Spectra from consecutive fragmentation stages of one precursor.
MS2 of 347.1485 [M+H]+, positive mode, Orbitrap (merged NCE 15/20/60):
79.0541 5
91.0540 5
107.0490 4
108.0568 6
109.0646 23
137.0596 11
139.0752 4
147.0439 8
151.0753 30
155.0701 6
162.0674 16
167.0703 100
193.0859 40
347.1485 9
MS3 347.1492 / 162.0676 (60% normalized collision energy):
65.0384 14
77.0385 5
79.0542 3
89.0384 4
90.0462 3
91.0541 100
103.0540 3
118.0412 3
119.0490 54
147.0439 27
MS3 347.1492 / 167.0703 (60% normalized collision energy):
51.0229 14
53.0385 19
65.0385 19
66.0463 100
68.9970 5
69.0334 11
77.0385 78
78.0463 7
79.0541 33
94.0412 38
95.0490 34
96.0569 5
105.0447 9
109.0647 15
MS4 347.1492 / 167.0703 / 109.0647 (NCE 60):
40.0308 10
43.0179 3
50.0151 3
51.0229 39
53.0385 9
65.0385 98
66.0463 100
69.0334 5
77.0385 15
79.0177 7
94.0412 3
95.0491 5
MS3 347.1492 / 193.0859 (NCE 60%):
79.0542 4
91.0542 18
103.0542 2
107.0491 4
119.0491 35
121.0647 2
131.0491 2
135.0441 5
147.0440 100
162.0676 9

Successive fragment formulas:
C19H23O6+, minus C9H13O4 gives C10H10O2+
C19H23O6+, minus C10H12O3 gives C9H11O3+, minus C2H2O2 gives C7H9O+
C19H23O6+, minus C8H10O3 gives C11H13O3+
formula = C19H22O6
class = Flavonoids / Flavans
smiles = O(C)c1cc(OC)c2c(c1)OC(c1ccc(OC)c(OC)c1)C(O)C2
name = Catechin tetramethylether
